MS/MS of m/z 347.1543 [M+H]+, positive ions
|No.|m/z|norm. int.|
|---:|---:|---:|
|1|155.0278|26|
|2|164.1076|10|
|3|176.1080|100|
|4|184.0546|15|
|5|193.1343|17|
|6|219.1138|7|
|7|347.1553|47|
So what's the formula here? C17H22N4O2S. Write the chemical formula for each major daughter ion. 219.1138 C12H15N2O2+, 193.1343 C11H17N2O+, 184.0546 C7H10N3OS+, 176.1080 C11H14NO+, 164.1076 C10H14NO+, 155.0278 C6H7N2OS+. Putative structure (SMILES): CNc1snc(C)c1C(=O)NCc1ccccc1N1CCOCC1. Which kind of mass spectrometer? Bruker timsTOF Pro 2. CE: 20 eV. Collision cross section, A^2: 178.7.
